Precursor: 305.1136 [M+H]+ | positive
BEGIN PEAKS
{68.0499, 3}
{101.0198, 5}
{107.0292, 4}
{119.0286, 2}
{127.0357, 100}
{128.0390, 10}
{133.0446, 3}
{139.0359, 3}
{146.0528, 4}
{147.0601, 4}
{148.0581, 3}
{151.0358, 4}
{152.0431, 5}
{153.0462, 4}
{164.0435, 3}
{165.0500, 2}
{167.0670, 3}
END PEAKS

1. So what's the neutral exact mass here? 304.1057
2. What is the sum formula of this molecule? C13H18F2N2O2S
3. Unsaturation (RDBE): 5
4. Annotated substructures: sulfonamide, benzene ring, piperidine, aryl fluoride
5. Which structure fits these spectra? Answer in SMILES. c1cc(F)cc(C2CCCN(S(=O)(=O)N(C)C)C2)c1F
6. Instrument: Bruker timsTOF Pro 2
7. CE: 60 eV
8. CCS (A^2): 162.5
